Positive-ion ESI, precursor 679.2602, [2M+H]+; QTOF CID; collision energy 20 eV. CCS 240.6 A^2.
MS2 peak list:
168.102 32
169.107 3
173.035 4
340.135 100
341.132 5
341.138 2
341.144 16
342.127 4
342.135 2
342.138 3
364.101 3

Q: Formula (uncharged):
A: C15H21N3O4S
Q: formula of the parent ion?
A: C30H43N6O8S2+
Q: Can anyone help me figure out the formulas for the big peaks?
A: 168.102 C9H14NO2+
Q: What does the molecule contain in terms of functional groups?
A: ester, amide, methoxy, piperidine, thiazole
Q: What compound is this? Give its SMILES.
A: CCC(=O)N1CCCCC1C(=O)Nc1nc(CC(=O)OC)cs1
